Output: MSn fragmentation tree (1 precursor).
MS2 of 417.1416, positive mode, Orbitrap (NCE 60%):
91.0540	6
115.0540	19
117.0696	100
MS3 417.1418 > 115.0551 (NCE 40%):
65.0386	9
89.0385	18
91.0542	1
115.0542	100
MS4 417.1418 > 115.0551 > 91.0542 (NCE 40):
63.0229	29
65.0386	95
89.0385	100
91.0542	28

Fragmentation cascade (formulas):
C20H25N4O2S2+ -(C11H18N4O2S2)-> C9H7+ -(C2)-> C7H7+
Which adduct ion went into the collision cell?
[M+H]+
Which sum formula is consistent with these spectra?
C20H24N4O2S2
SMILES:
O=S(N)(=O)c1ccc(NC(=S)N2CCN(CC=Cc3ccccc3)CC2)cc1
